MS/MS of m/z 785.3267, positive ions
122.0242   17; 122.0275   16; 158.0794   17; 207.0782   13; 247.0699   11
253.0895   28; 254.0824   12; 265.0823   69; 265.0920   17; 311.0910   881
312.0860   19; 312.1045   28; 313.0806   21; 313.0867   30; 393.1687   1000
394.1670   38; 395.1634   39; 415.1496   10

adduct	[2M+H]+
neutral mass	392.1617
formula	C16H28N2O7S
smiles	CS(=O)(=O)N(CC(=O)O)CC1CN(C(=O)COC2CCCCC2)CCO1
name	2-[N-({4-[2-(cyclohexyloxy)acetyl]morpholin-2-yl}methyl)methanesulfonamido]acetic acid
instrument	Bruker timsTOF Pro 2
collision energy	stepped 20/40/60 eV
ccs	270.1
